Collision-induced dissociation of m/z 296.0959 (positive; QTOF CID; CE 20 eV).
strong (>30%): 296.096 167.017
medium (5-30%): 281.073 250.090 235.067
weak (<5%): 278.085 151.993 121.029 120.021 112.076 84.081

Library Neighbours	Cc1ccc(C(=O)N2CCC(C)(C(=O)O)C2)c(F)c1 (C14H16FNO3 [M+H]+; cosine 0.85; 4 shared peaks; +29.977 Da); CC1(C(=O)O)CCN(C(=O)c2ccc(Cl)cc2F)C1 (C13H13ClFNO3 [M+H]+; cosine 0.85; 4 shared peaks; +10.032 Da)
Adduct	[M+H]+
Formula	C14H17NO4S
Fragments	281.073 C13H15NO4S+; 250.090 C13H16NO2S+; 235.067 C12H13NO2S+; 167.017 C8H7O2S+; 151.993 C7H4O2S+
Smiles	CS(=O)c1ccc(C(=O)N2CCC(C)(C(=O)O)C2)cc1
